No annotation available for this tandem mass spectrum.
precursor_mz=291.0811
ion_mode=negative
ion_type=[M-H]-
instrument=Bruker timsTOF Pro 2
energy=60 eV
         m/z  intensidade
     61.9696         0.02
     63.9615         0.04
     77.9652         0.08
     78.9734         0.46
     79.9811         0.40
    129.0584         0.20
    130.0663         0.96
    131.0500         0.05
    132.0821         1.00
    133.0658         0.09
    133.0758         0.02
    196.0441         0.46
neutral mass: 292.0882
precursor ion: C14H15N2O3S-
fragments: 196.0441 C9H10NO2S-, 79.9811 H2NO2S-, 78.9734 HNO2S-, 77.9652 NO2S-, 63.9615 O2S-
formula: C14H16N2O3S
rdbe: 8
groups: sulfonamide; benzene ring
smiles: O=S(=O)(NCCc1cnoc1)c1ccc2c(c1)CCC2
